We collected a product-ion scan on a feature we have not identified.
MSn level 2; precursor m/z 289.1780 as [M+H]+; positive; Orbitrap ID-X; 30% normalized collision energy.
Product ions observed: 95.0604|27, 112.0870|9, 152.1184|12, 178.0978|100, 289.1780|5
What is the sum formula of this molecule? C14H20N6O. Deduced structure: Cn1cc(CNC(=O)Nc2cnc(C(C)(C)C)nc2)cn1.
